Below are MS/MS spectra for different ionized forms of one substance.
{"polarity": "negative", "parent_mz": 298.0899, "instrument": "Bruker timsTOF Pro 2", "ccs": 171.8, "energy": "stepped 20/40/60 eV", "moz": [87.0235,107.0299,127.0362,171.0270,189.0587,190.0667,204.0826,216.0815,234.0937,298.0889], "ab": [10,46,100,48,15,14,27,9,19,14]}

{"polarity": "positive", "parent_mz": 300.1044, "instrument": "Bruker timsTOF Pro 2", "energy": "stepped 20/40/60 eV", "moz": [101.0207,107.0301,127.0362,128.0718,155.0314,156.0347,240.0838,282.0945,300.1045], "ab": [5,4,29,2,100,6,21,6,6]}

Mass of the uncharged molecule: 299.0972 from 298.0899 as [M-H]-; 299.0971 from 300.1044 as [M+H]+.
Formula: C14H15F2NO4. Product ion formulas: from the [M+H]+ precursor, 282.0945 C14H14F2NO3+; 240.0838 C12H12F2NO2+; 155.0314 C8H5F2O+; 127.0362 C7H5F2+. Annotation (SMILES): Cc1cc(F)c(C(=O)N2CCOC(CC(=O)O)C2)cc1F.
